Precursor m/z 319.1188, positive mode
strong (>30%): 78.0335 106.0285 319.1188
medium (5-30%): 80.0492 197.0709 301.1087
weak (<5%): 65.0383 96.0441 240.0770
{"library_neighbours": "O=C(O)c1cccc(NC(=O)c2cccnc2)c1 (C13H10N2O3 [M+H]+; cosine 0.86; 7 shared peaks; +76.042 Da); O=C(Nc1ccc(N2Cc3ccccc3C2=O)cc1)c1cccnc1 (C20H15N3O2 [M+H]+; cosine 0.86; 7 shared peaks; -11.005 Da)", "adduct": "[M+H]+", "formula": "C18H14N4O2", "fragments": "301.1087 C18H13N4O+; 197.0709 C12H9N2O+; 106.0285 C6H4NO+; 80.0492 C5H6N+; 78.0335 C5H4N+", "smiles": "O=C(Nc1ccccc1NC(=O)c1cccnc1)c1cccnc1", "name": "N,N'-(1,2-phenylene)dinicotinamide", "instrument": "Orbitrap ID-X", "collision_energy": "stepped or merged NCE 20/45/60"}
